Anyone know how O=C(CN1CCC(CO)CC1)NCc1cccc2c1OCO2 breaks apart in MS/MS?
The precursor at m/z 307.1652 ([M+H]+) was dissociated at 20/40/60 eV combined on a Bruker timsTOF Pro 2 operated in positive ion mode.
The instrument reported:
1) 128.1074, 1.00 C7H14NO+
2) 307.1655, 0.58 C16H23N2O4+
3) 135.0444, 0.13 C8H7O2+
4) 110.0966, 0.08 C7H12N+
5) 83.0491, 0.06 C5H7O+
6) 77.0385, 0.04 C6H5+
7) 95.0729, 0.03 C6H9N+
8) 79.0541, 0.02 C6H7+
9) 67.0542, 0.02 C5H7+
CCS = 178.6
